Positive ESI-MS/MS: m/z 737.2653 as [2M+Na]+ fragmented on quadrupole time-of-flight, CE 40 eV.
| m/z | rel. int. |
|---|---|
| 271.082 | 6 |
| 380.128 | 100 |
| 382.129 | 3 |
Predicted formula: C20H20FNO4.
